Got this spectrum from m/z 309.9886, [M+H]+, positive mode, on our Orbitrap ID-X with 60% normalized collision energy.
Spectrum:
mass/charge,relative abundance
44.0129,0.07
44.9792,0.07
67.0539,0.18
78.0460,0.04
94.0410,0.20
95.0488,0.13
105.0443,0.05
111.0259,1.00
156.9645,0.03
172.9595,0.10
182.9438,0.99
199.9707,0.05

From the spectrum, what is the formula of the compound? C13H12BrNOS. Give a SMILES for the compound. O=C(NCCc1cccs1)c1ccccc1Br.
